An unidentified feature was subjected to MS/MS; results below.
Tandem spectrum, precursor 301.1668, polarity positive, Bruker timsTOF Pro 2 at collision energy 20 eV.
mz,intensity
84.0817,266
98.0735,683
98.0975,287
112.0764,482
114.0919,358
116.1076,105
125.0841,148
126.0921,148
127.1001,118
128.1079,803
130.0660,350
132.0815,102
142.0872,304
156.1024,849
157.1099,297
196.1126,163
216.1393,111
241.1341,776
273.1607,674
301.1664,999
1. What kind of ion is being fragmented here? [M+H]+
2. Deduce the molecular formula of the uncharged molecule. C16H20N4O2
3. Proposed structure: C(=O)(Cn1cc(-c2ccccc2)nn1)N1CCCC1COC
